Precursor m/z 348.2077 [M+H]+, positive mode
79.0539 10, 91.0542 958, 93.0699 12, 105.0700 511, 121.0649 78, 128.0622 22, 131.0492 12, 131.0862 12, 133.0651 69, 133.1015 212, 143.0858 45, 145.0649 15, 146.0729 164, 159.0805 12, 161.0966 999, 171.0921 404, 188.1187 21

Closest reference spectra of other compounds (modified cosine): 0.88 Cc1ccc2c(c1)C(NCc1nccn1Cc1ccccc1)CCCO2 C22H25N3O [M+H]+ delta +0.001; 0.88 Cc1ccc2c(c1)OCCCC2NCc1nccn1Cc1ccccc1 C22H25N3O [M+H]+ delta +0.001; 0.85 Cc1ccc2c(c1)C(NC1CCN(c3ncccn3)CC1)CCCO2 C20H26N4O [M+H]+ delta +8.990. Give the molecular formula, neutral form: C22H25N3O. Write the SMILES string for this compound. Cc1cccc2c1OCCCC2NCc1nccn1Cc1ccccc1. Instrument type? Bruker timsTOF Pro 2. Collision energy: 40 eV. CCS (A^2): 179.1.
